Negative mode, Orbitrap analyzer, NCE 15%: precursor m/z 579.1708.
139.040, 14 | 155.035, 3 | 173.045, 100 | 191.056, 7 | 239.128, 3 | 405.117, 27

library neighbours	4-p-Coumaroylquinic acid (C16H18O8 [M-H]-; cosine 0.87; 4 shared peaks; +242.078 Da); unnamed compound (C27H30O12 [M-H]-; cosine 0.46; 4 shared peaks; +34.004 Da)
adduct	[M-H]-
formula	C27H32O14
fragments	239.128 C13H19O4-, 191.056 C7H11O6-, 173.045 C7H9O5-, 139.040 C7H7O3-
smiles	O=C(OCC1OC(Oc2ccc(O)cc2COC(=O)C2(O)C(O)CCC(O)C2O)C(O)C(O)C1O)c1ccccc1
